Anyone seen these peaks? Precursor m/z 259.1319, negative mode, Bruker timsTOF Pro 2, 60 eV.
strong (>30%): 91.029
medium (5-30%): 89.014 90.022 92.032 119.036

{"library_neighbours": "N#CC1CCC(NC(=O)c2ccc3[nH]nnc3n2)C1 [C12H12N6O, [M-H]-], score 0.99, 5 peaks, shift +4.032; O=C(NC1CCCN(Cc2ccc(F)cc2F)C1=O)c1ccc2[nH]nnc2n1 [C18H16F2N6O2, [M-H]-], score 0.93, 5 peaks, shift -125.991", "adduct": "[M-H]-", "neutral_mass": "260.1386", "formula": "C12H16N6O", "fragments": "119.036 C5H3N4-", "smiles": "CN1CCC(NC(=O)c2ccc3[nH]nnc3n2)CC1"}
